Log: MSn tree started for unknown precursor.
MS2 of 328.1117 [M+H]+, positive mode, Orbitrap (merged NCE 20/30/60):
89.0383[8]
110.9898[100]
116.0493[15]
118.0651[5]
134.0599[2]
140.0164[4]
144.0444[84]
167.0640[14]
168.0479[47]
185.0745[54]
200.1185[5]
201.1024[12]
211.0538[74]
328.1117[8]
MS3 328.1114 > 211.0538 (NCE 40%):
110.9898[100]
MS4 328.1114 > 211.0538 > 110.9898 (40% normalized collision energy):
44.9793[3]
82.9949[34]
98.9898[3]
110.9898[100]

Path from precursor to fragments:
C17H18N3O2S+ -(C8H7N)-> C9H11N2O2S+ -(C4H8N2O)-> C5H3OS+
Q: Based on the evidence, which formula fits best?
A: C17H17N3O2S
Q: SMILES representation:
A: O=C(NCCCNC(=O)c1cccs1)c1cc2ccccc2[nH]1
